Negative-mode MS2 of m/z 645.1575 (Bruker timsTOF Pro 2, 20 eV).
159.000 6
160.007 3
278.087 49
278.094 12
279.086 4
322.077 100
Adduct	[2M-H]-
Formula	C15H17NO5S
Rdbe	8
Smiles	CC(c1ccccc1C)N(C)S(=O)(=O)c1ccc(C(=O)O)o1
Name	5-{methyl[(1R)-1-(2-methylphenyl)ethyl]sulfamoyl}furan-2-carboxylic acid
